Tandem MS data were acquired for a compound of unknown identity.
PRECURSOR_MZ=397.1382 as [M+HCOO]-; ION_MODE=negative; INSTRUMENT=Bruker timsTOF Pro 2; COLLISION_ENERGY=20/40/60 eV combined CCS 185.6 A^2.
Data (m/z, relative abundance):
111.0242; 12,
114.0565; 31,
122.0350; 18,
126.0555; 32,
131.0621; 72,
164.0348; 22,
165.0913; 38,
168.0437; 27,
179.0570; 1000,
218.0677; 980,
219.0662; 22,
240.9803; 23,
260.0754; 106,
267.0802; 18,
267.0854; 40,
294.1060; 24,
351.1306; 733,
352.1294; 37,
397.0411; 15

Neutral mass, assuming [M+HCOO]-: 397.1382 - 44.9982 = 352.1400 Da.
Elemental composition C16H16N8O2 (+1.1 ppm, RDBE 13), picked from 74 formulas within 10 ppm.
Annotated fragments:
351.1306 C16H15N8O2-, loss of formic acid from the adduct (CH2O2)
179.0570 C7H7N4O2-, loss of C10H10N4O2
What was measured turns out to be c1ccc(Cn2nnnc2Cn2cnc3c2c(=O)n(C)c(=O)n3C)cc1, i.e. C16H16N8O2.
